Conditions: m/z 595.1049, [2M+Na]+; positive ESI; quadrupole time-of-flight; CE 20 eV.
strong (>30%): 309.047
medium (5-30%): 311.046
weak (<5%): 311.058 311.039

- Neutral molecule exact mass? 286.0576
- Molecular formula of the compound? C15H11FN2OS
